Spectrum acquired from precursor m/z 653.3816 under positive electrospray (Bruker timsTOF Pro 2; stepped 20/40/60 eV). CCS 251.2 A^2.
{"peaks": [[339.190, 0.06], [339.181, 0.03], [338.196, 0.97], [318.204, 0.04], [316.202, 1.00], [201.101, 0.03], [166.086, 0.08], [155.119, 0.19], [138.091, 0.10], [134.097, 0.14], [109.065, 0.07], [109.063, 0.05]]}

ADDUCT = [2M+Na]+
FORMULA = C18H25N3O2
PRECURSOR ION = C36H50N6NaO4+
FRAGMENTS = 166.086 C9H12NO2+, 155.119 C8H15N2O+, 138.091 C8H12NO+, 134.097 C9H12N+, 109.065 C7H9O+, 109.063 C5H10NaO+
SMILES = CC1Cc2ccccc2N1C(=O)CNC1CCCCC1C(N)=O
